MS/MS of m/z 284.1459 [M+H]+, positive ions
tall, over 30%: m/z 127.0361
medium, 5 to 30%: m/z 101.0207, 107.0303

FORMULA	C15H19F2NO2
RDBE	6
SMILES	CCCC(NC(=O)C1CCOC1)c1ccc(F)cc1F
NAME	N-[1-(2,4-difluorophenyl)butyl]oxolane-3-carboxamide
INSTRUMENT	Bruker timsTOF Pro 2
COLLISION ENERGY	60 eV
CCS	165.2
